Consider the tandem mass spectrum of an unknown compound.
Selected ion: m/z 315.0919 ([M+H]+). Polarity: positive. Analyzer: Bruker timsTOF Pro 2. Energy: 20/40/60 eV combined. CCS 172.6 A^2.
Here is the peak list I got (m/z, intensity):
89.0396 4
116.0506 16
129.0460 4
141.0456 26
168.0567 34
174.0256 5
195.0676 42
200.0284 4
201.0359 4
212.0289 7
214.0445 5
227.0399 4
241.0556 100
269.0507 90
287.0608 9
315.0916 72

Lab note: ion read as [M+H]+, so M = 315.0919 - 1.0073 = 314.0846 Da.
65 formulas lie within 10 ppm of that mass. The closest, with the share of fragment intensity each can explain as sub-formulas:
C13H19N2O3PS -2.5 ppm, 86%
C15H14N4O2S +2.8 ppm, 99%
C7H15F5N4O2S +3.3 ppm, 92%
C14H16ClFN2O3 +4.1 ppm, 92%
C13H16FN2O4P +4.6 ppm, 99%
Coverage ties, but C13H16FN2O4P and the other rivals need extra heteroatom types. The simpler C15H14N4O2S is right (+2.8 ppm; RDBE 11).
Interpreting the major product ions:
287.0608 C13H11N4O2S+, loss of ethylene (C2H4)
269.0507 C13H9N4OS+, loss of ethanol (C2H6O)
241.0556 C12H9N4S+, loss of C3H6O2 (methyl acetate or propionic acid)
227.0399 C11H7N4S+, loss of C4H8O2
212.0289 C11H6N3S+, loss of C4H9NO2
195.0676 C11H7N4+, loss of C4H8O2S
The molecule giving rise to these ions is c1(SCC(=O)OCC)ncnc2c1cnn2-c1ccccc1 (C15H14N4O2S).
